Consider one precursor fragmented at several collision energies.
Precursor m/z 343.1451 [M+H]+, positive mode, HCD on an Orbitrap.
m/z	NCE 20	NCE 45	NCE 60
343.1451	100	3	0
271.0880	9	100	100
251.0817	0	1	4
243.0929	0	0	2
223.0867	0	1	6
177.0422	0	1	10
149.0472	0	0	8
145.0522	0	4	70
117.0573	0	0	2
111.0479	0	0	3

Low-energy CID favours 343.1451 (C19H20FN2O3+), whereas high-energy CID favours 271.0880 (C15H12FN2O2+).
Assigned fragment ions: 271.0880 C15H12FN2O2+; 145.0522 C9H7NO+. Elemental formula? C19H19FN2O3. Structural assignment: CC(C)(O)COc1ccc2c(Oc3ccc(N)cc3F)ccnc2c1.
